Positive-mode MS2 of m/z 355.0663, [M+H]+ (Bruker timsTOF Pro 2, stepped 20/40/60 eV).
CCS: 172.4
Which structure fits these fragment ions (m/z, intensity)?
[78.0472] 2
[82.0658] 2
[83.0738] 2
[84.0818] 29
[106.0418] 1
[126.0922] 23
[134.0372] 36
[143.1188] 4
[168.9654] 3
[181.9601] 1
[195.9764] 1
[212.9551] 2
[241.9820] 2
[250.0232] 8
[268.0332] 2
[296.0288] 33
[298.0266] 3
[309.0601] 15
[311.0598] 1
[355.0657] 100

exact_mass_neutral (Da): 354.0579. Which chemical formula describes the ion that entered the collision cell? C15H20BrN2O3+. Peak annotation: 296.0288 C13H15BrNO2+, 134.0372 C8H6O2+, 84.0818 C5H10N+. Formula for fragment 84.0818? C5H10N+. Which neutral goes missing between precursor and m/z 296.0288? C2H5NO. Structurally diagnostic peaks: 84.0818 = tetrahydropyridinium (piperidine type). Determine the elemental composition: C15H19BrN2O3. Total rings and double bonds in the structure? 7. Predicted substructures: carboxylic acid; amide; tertiary amine; benzene ring; piperidine; aryl bromide. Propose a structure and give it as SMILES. CC(=O)NC1CCCN(C(C(=O)O)c2cccc(Br)c2)C1.
